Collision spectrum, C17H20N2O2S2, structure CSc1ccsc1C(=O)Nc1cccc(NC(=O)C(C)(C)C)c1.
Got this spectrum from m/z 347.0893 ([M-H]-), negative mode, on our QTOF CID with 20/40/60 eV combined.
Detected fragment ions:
LARGE: m/z 217.098
MEDIUM: m/z 347.089, 128.984, 82.996
CCS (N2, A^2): 196.0
